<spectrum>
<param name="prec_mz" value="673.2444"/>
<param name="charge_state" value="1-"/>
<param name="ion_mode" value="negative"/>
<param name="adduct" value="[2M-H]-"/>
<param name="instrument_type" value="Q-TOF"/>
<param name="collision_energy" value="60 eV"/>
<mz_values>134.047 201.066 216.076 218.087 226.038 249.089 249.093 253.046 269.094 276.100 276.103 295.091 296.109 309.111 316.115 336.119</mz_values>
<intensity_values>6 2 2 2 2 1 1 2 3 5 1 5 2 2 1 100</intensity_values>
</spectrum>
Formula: C14H14F3N7
Fragments: 134.047 C5H4N5-
Rdbe: 10
Name: 1-{[1,2,4]triazolo[4,3-a]pyrazin-5-yl}-3-[5-(trifluoromethyl)-1H-imidazol-2-yl]piperidine
Smiles: FC(F)(F)c1cnc(C2CCCN(c3cncc4nncn34)C2)[nH]1
